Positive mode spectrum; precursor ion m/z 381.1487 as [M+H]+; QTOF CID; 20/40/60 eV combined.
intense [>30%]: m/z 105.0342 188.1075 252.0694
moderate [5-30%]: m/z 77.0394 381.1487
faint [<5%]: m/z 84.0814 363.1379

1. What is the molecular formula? C18H24N2O5S
2. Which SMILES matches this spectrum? O=C(O)C1CCCN(S(=O)(=O)C2CCCN(C(=O)c3ccccc3)C2)C1
